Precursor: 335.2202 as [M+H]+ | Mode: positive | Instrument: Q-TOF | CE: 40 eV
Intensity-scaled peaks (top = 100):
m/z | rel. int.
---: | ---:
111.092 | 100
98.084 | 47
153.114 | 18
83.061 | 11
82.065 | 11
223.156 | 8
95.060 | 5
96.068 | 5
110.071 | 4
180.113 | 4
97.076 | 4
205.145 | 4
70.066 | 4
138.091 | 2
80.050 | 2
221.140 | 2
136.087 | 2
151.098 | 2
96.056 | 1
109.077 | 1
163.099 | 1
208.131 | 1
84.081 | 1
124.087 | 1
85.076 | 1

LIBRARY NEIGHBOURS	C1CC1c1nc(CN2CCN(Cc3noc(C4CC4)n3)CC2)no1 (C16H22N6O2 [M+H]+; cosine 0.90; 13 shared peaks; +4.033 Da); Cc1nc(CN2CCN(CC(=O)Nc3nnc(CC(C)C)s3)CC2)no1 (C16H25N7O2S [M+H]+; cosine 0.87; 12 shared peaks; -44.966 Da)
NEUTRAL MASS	334.2117
CANDIDATE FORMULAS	C16H26N6O2 (+3.6 ppm), C20H30O4 (-4.4 ppm), C13H30N6O2S (-6.5 ppm); 20 CHNOPSFCl formulas within 10 ppm
FORMULA	C16H26N6O2
SMILES	N1(Cc2noc(CCC)n2)CCN(Cc2noc(CCC)n2)CC1
